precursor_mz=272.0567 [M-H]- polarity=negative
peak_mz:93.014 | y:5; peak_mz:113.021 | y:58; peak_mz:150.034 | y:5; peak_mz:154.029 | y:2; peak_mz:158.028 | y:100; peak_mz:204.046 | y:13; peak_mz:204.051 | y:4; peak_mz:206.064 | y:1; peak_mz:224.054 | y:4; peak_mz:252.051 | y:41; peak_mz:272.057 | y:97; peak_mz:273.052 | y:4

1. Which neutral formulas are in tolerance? C14H11NO5 (+0.9 ppm), C12H13F2NO2S (+1.7 ppm), C7H9ClFN9 (-5.0 ppm), C9H12ClF4N3 (-5.9 ppm), C12H10F3NO3 (+9.9 ppm); 28 CHNOPSFCl formulas within 10 ppm
2. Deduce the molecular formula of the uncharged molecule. C12H13F2NO2S
3. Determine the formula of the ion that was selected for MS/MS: C12H12F2NO2S-
4. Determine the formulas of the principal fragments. 252.051 C12H11FNO2S-; 158.028 C6H8NO2S-; 113.021 C6H3F2-
5. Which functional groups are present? amide, alcohol, thioether, benzene ring, aryl fluoride
6. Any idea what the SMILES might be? Fc1cccc(C(=O)NCC2(O)CCSC2)c1F
7. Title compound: 2,3-difluoro-N-[(3-hydroxythiolan-3-yl)methyl]benzamide
8. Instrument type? Bruker timsTOF Pro 2
9. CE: 20 eV
10. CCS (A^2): 157.3
